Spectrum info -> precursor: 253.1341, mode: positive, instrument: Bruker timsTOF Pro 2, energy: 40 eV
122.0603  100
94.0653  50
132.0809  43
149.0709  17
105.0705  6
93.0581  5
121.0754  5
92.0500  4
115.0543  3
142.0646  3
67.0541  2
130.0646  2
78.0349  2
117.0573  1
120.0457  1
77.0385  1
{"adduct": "[M+H]+", "formula": "C16H16N2O", "fragments": "149.0709 C8H9N2O+; 132.0809 C9H10N+; 122.0603 C7H8NO+; 121.0754 C7H9N2+; 105.0705 C8H9+; 94.0653 C6H8N+; 93.0581 C6H7N+; 92.0500 C6H6N+", "smiles": "Cc1ccc(C(=O)N2CCc3ccccc3C2)cn1"}
